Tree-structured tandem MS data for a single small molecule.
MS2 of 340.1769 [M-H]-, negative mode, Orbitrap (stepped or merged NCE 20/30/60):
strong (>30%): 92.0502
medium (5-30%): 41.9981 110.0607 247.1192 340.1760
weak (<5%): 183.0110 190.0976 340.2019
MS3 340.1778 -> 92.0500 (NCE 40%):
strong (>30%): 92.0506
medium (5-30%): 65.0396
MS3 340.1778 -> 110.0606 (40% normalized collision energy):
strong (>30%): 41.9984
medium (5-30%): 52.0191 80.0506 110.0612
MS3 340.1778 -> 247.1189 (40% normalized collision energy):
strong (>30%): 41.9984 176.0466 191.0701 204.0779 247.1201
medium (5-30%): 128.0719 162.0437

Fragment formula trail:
C18H22N5O2- -(C12H16N4O2)-> C6H6N-
C18H22N5O2- -(C12H14N4O)-> C6H8NO-
C18H22N5O2- -(C6H7N)-> C12H15N4O2-
Question: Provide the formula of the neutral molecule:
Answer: C18H23N5O2
Question: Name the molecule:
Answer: N3-methyl-N3-(1-methyl-1H-pyrazol-4-yl)-N1-phenylpiperidine-1,3-dicarboxamide
Question: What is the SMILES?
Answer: CN(C(=O)C1CCCN(C(=O)Nc2ccccc2)C1)c1cnn(C)c1
